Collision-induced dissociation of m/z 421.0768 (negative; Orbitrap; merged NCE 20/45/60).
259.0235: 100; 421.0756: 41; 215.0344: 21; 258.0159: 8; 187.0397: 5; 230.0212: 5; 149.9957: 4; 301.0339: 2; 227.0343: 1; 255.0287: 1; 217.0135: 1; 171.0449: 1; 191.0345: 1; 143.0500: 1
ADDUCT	[M-H]-
NEUTRAL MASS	422.0849
CANDIDATE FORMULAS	C19H18O11 (-2.0 ppm), C14H21ClFN6O2PS (-3.8 ppm), C17H24Cl2F4OS (-4.8 ppm), C18H22ClF2O5P (-4.9 ppm); 144 CHNOPSFCl formulas within 5 ppm
FORMULA	C19H18O11
RDBE	11
CLASS	Benzopyrans / 1-benzopyrans
SMILES	C(O)C1OC(Oc2cc(O)c3c(=O)c4c(O)ccc(O)c4oc3c2)C(O)C(O)C1O
